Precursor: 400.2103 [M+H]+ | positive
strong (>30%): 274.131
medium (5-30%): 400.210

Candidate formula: C19H25N7O3. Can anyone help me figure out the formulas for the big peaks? 274.131 C13H16N5O2+. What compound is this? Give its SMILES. COC1(c2nc(-c3cnccn3)no2)CCN(Cc2nc(C(C)(C)C)no2)CC1. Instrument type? Bruker timsTOF Pro 2. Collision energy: 20 eV. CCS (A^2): 198.5.
